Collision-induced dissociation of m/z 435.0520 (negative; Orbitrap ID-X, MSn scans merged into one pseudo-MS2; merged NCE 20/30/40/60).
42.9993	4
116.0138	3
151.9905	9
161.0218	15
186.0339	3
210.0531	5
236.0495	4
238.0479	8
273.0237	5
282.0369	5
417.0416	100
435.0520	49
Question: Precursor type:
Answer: [M-H]-
Question: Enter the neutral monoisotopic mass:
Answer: 436.0609
Question: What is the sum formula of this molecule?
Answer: C19H13BClF3N2O4
Question: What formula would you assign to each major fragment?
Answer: 417.0416 C19H10BClF3N2O3-, 161.0218 C7H4F3O-, 151.9905 C7H3ClNO-
Question: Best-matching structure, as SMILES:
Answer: O=C(Nc1ccc(Cl)cc1B(O)O)c1ccc(Oc2ccc(C(F)(F)F)cc2)nc1
Question: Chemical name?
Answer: HSL-IN-1
